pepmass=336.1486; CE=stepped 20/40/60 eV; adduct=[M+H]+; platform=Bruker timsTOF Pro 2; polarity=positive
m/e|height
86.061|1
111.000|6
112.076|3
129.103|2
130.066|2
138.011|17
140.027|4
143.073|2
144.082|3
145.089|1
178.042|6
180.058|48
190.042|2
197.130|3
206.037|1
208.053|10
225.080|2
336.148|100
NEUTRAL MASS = 335.1401
FORMULA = C17H22ClN3O2
SMILES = O=C(C1CCN(c2ccccc2Cl)C1)N1CC(NC2COC2)C1
NAME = 1-[1-(2-chlorophenyl)pyrrolidine-3-carbonyl]-N-(oxetan-3-yl)azetidin-3-amine
